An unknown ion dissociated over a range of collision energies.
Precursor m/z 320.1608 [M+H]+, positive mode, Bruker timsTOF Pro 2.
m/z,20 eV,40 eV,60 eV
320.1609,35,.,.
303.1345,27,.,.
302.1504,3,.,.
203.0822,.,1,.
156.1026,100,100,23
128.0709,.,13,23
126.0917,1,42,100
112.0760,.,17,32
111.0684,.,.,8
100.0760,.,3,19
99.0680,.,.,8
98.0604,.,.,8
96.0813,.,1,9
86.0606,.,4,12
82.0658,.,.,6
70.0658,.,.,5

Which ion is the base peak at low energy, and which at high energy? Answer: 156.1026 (C8H14NO2+) and 126.0917 (C7H12NO+), respectively.
Which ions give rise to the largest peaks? 303.1345 C16H19N2O4+, 156.1026 C8H14NO2+, 128.0709 C6H10NO2+, 126.0917 C7H12NO+, 112.0760 C6H10NO+, 100.0760 C5H10NO+, 86.0606 C4H8NO+. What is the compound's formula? C16H21N3O4. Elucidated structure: NC(=O)c1ccccc1NC(=O)CN1CCOC2COCCC21.
